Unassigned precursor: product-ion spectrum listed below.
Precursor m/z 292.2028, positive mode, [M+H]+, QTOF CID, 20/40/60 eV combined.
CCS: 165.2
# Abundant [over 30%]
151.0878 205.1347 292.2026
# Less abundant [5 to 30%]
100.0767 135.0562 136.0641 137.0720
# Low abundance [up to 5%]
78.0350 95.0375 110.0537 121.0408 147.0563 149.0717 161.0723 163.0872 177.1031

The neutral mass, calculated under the [M+H]+ assumption, is 292.2028 - 1.0073 = 291.1955 Da.
Considering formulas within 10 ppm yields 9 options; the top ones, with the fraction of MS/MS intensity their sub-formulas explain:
C16H25N3O2 +2.9 ppm, 100%
C11H26ClN7 +5.8 ppm, 90%
C9H22FN9O +8.2 ppm, 58%
Evidence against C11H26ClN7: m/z 100.0767 is matched only by C5H10NO+ from C16H25N3O2.
Top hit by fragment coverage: C16H25N3O2 [+2.9 ppm, RDBE 6]
So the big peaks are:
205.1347 C12H17N2O+, loss of morpholine (C4H9NO)
151.0878 C8H11N2O+, loss of C8H15NO
137.0720 C7H9N2O+, loss of C9H17NO
136.0641 C7H8N2O+, loss of C9H18NO
135.0562 C7H7N2O+, loss of C9H19NO
100.0767 C5H10NO+, loss of C11H16N2O; methylene-morpholinium
78.0350 C5H4N+, loss of C11H22N2O2
ID: COc1cccnc1N1CCCC(CN2CCOCC2)C1  FORMULA: C16H25N3O2
